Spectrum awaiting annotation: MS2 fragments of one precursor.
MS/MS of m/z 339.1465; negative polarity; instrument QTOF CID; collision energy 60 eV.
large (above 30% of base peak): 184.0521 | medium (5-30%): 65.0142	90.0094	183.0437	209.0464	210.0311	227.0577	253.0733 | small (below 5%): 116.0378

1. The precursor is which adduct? [M-H]-
2. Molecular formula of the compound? C18H20N4O3
3. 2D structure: CC(CC1(O)CCC1)NC(=O)c1c[nH]n2c1nc(=O)c1ccccc12
